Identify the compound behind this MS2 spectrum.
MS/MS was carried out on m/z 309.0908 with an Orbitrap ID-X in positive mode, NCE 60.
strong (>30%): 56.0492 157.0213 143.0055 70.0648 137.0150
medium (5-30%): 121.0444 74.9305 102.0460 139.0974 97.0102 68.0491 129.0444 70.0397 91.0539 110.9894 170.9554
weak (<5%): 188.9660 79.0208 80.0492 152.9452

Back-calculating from [M+H]+, 309.0908 - 1.0073 yields a neutral mass of 308.0835 Da.
Of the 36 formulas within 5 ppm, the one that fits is C14H14ClFN4O (-1.6 ppm, RDBE 9).
The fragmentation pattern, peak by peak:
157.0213 C8H7ClF+, loss of C6H8N4O
143.0055 C7H5ClF+, loss of C7H10N4O
139.0974 C6H11N4+, loss of C8H4ClFO
137.0150 C8H6Cl+, loss of C6H9FN4O
121.0444 C8H6F+, loss of C6H9ClN4O
70.0648 C4H8N+, loss of C10H7ClFN3O
56.0492 C3H6N+, loss of C11H9ClFN3O
Each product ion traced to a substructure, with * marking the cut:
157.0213 *CCc1c(F)cccc1Cl
143.0055 *Cc1c(F)cccc1Cl
137.0150 *CCc1c(*)cccc1Cl
121.0444 *CCc1c(*)cccc1F
Our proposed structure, C1C(n2ccnn2)CN1C(=O)CCc1c(F)cccc1Cl, matches the formula C14H14ClFN4O.
